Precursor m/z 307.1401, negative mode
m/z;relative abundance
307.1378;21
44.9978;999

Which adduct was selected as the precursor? [M+HCOO]-. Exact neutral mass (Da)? 262.1416. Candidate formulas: C8H19ClN8 (-0.9 ppm), C12H22O6 (+1.0 ppm), C13H26OS2 (-2.3 ppm); 5 CHNOPSFCl formulas within 5 ppm. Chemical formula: C12H22O6. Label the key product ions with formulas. 44.9978 CHO2-. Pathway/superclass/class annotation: Fatty acids / Fatty acyl glycosides / Fatty acyl glycosides of mono- and disaccharides. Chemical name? (z)-3-hexenyl beta-d-glucopyranoside. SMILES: CCC=CCCOC1OC(CO)C(O)C(O)C1O. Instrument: Orbitrap ID-X. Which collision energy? NCE 15.
